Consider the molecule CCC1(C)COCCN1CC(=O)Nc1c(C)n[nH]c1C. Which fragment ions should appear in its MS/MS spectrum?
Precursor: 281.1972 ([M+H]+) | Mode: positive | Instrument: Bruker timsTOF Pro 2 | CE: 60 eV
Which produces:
68.050 | 7.6% = C4H6N+; 72.045 | 14.5% = C3H6NO+; 74.061 | 10.3% = C3H8NO+; 78.035 | 3.8%; 80.051 | 8.0%
81.045 | 5.3% = C4H5N2+; 82.065 | 4.5% = C5H8N+; 83.061 | 3.9% = C4H7N2+; 84.081 | 4.8% = C5H10N+; 86.060 | 6.2% = C4H8NO+
95.061 | 100.0% = C5H7N2+; 97.077 | 5.3% = C5H9N2+; 98.096 | 4.5% = C6H12N+; 107.059 | 13.1% = C6H7N2+; 109.077 | 7.0% = C6H9N2+
110.073 | 5.2%; 112.087 | 13.9% = C5H10N3+; 124.088 | 19.5%; 134.072 | 4.7%
